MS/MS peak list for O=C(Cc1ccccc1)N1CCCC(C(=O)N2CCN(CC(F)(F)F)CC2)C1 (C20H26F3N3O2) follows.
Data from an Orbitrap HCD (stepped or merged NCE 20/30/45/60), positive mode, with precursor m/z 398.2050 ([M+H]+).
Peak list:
84.081=89 = C5H10N+
91.054=26 = C7H7+
112.076=100 = C6H10NO+
169.095=21 = C6H12F3N2+
202.123=12 = C13H16NO+
230.118=34 = C14H16NO2+
280.164=14 = C12H21F3N3O+
398.204=47 = C20H27F3N3O2+
